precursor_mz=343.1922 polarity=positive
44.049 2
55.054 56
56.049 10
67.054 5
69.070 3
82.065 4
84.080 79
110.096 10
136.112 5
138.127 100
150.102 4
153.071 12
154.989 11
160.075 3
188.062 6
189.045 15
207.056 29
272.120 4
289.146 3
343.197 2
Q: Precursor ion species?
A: [M+H]+
Q: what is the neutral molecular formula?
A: C19H23FN4O
Q: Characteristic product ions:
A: 84.080 = tetrahydropyridinium (piperidine type)
Q: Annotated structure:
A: c1(-n2ccc(C(=O)NC3CCN(CC4CC4)CC3)n2)ccc(F)cc1
Q: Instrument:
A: Orbitrap ID-X
Q: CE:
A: 45% (normalized)
